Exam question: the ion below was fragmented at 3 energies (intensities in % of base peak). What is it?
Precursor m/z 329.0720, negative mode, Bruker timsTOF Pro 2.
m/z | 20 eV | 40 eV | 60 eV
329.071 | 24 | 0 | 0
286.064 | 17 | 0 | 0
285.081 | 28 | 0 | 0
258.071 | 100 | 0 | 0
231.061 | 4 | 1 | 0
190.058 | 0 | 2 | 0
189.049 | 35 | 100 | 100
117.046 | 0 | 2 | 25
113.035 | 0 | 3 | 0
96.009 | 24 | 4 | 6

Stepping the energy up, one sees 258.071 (C13H12N3OS-) lose its lead to 189.049 (C10H9N2S-).
1. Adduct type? [M-H]-
2. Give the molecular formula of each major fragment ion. 286.064 C14H12N3O2S-, 285.081 C14H13N4OS-, 258.071 C13H12N3OS-, 189.049 C10H9N2S-, 96.009 C4H2NO2-
3. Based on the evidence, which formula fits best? C15H14N4O3S
4. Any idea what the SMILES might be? c1ccc(-c2nc(C)cs2)cc1NC(=O)CC1NC(=O)NC1=O
